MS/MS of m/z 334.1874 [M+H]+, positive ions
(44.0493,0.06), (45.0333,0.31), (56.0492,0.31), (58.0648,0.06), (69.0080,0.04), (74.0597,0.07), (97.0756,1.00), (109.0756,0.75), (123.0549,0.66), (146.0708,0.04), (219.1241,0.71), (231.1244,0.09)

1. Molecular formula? C16H23N5O3
2. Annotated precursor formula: C16H24N5O3+
3. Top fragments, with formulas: 219.1241 C11H15N4O+, 123.0549 C6H7N2O+, 109.0756 C6H9N2+, 97.0756 C5H9N2+, 45.0333 C2H5O+
4. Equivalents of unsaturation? 8
5. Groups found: amide, methoxy, pyrazole, pyrimidine
6. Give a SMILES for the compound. CCc1cc(=O)n(CC(=O)NCCOC)c(-n2nc(C)cc2C)n1
7. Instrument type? Orbitrap ID-X
8. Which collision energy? NCE 60%
